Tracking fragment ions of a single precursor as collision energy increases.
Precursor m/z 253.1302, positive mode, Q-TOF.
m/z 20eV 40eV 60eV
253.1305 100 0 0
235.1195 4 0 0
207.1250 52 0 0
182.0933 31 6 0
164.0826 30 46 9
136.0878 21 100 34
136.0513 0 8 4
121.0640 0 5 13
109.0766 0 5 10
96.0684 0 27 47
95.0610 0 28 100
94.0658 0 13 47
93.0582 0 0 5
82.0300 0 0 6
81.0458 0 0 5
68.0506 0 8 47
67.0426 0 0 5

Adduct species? [M+H]+
Identify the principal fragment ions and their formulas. 207.1250 C10H15N4O+, 164.0826 C8H10N3O+, 136.0878 C7H10N3+, 68.0506 C4H6N+
Candidate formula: C11H16N4O3
Structure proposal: CN(CC(=O)O)C(=O)Cc1nc(C2CC2)nn1C
